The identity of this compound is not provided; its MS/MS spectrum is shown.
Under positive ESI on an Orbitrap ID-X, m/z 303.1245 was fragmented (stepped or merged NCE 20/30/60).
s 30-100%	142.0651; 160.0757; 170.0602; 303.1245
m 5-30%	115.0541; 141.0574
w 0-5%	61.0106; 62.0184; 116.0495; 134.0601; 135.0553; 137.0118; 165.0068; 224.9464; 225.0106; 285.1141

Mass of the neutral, [M+H]+ basis: 303.1245 - 1.0073 = 302.1172 Da
Of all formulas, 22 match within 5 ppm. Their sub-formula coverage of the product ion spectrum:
C18H14N4O +1.5 ppm, 94%
C15H15FN4O2 -2.3 ppm, 94%
C8H12F2N10O +2.9 ppm, 94%
C16H19N2O2P -3.9 ppm, 94%
Candidate C18H14N4O preferred (+1.5 ppm, RDBE 14); candidates such as C15H15FN4O2 achieve the same coverage only with more heteroatom kinds.
The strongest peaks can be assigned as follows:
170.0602 C11H8NO+, loss of C7H7N3
142.0651 C10H8N+, loss of C8H7N3O
141.0574 C10H7N+, loss of C8H8N3O
Interpreted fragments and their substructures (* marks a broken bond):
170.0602 *C(=O)c1cccc(-n2cccc2)c1
142.0651 *c1cccc(-n2cccc2)c1
141.0574 *c1cccc(-n2cccc2)c1
Taken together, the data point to MKI-1 (C18H14N4O; O=C(Nc1nc2ccccc2[nH]1)c1cccc(-n2cccc2)c1).
